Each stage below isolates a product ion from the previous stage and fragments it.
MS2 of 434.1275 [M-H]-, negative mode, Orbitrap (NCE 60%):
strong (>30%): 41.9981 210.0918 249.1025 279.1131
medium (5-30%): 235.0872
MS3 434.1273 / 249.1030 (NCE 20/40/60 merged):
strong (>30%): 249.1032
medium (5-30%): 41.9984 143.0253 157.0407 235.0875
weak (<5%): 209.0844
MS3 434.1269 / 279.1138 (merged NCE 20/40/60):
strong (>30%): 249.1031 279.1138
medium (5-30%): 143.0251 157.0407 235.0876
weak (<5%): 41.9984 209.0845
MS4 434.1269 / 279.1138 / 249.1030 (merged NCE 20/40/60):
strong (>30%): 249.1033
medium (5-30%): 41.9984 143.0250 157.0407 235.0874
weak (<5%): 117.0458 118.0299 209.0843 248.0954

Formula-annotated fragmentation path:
C24H21ClN3O3-, minus C8H8ClNO2 gives C16H13N2O-
C24H21ClN3O3-, minus C7H6ClNO gives C17H15N2O2-, minus CH2O gives C16H13N2O-
Formula: C24H22ClN3O3
Smiles: Cc1ccc(C(=O)Nc2ccc(C(=O)NCCNC(=O)c3ccccc3Cl)cc2)cc1
